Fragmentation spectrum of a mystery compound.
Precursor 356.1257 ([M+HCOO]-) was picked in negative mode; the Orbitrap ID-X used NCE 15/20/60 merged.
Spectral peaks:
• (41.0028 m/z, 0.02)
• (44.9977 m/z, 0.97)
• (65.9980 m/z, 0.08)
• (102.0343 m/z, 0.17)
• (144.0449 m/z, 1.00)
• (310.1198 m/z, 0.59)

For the [M+HCOO]- case the neutral comes to 356.1257 - 44.9982 = 311.1275 Da.
Searched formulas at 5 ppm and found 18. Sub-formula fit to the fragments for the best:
C10H17N9OS -0.6 ppm, 100%
C17H17N3O3 +1.6 ppm, 100%
C14H18FN3O4 -2.0 ppm, 100%
C15H22NO4P -3.7 ppm, 100%
C16H22ClNO3 -4.3 ppm, 100%
Tie-break: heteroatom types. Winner C17H17N3O3 (+1.6 ppm, RDBE 11); runner-up C10H17N9OS needs more element kinds.
Product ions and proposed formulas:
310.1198 C17H16N3O3-, loss of formic acid from the adduct (CH2O2)
144.0449 C9H6NO-, loss of C9H12N2O4
65.9980 C3NO-, loss of C15H18N2O4
Structural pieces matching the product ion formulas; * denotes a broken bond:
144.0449 *c1cc(-c2ccccc2)on1
65.9980 *c1cc(*)on1
Match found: C17H17N3O3 / Cc1noc(C)c1CC(=O)NCc1cc(-c2ccccc2)on1
